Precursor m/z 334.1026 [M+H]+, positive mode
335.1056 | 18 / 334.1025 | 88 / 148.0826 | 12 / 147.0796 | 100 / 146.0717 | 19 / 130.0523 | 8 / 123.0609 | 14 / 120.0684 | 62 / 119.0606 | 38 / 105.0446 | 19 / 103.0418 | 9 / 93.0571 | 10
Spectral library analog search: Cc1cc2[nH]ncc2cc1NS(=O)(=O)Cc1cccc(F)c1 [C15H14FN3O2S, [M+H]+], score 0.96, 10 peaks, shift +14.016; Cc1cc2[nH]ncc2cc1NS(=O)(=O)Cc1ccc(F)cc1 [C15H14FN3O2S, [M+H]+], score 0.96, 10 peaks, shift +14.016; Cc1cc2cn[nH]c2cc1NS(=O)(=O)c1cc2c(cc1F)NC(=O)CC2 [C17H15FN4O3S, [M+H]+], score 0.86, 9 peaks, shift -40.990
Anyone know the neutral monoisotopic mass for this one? 333.0947
Molecular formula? C16H16FN3O2S
Which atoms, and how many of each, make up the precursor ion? C16H17FN3O2S+
Note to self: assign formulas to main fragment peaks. 146.0717 C8H8N3+; 123.0609 C8H8F+; 119.0606 C7H7N2+
Identify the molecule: 1-(3-fluoro-4-methylphenyl)-N-(6-methyl-1H-indazol-5-yl)methanesulfonamide
Structure, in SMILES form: Cc1ccc(CS(=O)(=O)Nc2cc3cn[nH]c3cc2C)cc1F
Instrument: Bruker timsTOF Pro 2
CE: stepped 20/40/60 eV
CCS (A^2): 177.9
